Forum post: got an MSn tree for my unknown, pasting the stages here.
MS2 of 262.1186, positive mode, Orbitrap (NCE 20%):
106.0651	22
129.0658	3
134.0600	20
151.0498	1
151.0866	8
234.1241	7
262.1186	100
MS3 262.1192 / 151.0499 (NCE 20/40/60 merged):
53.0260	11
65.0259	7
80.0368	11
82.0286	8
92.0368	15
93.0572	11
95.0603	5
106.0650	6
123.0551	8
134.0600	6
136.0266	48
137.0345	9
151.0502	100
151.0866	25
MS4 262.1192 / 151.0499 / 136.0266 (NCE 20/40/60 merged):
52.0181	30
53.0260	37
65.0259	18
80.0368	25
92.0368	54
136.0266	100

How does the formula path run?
C13H16N3O3+, minus C6H9NO gives C7H7N2O2+, minus CH3 gives C6H4N2O2+
ADDUCT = [M+H]+
FORMULA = C13H15N3O3
SMILES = O=C1CCC(NC(=O)CCc2cccnc2)C(=O)N1
